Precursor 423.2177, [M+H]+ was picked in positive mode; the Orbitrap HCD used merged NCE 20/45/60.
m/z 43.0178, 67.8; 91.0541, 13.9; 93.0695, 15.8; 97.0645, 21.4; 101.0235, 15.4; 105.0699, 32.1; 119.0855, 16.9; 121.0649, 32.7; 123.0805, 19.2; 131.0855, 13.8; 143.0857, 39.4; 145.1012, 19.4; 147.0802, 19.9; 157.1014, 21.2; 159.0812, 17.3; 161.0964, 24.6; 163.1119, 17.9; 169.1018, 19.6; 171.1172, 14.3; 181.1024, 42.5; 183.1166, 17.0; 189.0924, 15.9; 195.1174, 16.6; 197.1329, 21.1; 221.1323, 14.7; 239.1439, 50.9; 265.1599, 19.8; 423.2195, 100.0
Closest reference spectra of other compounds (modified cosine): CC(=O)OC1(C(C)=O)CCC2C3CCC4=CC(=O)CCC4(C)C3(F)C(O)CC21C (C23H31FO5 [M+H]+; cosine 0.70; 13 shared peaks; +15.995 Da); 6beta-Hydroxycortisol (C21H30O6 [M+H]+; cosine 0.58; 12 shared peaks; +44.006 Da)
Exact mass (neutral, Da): 422.2105
Formula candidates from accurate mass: C23H31FO6 (-0.1 ppm), C21H33F3O3S (+0.4 ppm), C14H33F3N6OS2 (-1.2 ppm), C20H32F2O7 (-2.8 ppm), C13H31N10O2PS (+3.4 ppm); 55 CHNOPSFCl formulas within 5 ppm
Formula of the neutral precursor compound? C23H31FO6
To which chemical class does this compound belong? Pregnane steroids
Inferred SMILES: CC(=O)OCC(=O)C1(O)CCC2C3CCC4=CC(=O)CCC4(C)C3(F)C(O)CC21C
Identify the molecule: Fludrocortisone acetate
